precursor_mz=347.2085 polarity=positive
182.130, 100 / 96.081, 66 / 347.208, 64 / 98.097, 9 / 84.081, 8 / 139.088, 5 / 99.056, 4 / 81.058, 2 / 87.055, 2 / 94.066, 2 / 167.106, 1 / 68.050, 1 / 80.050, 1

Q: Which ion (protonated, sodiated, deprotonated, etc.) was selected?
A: [M+H]+
Q: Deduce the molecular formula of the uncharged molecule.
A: C18H26N4O3
Q: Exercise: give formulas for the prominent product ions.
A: 182.130 C9H16N3O+, 98.097 C6H12N+, 96.081 C6H10N+
Q: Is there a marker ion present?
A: 84.081 = tetrahydropyridinium (piperidine type)
Q: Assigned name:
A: N-(2-methoxyphenyl)-3-[3-(2-oxoimidazolidin-1-yl)piperidin-1-yl]propanamide
Q: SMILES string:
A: COc1ccccc1NC(=O)CCN1CCCC(N2CCNC2=O)C1
Q: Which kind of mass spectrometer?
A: Bruker timsTOF Pro 2
Q: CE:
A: 20/40/60 eV combined
Q: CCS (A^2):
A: 183.7
